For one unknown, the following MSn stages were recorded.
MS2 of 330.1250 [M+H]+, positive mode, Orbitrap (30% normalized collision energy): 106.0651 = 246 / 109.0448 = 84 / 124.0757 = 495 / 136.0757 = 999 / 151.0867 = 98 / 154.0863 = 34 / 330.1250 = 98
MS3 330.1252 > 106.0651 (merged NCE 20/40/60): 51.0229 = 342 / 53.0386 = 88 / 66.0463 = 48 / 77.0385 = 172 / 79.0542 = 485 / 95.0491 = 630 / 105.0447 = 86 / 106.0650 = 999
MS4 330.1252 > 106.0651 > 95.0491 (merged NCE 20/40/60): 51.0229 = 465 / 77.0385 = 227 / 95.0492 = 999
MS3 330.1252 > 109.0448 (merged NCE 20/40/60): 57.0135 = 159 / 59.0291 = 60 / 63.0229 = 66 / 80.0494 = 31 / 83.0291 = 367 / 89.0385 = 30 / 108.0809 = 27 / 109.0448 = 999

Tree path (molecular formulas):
C17H17FN3O3+ -(C10H9FN2O3)-> C7H8N+
C17H17FN3O3+ -(C10H11N3O3)-> C7H6F+
Question: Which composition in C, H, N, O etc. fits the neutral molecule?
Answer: C17H16FN3O3
Question: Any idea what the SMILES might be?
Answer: COc1ccc(C)nc1Cn1c(Cc2ccc(F)cc2)noc1=O
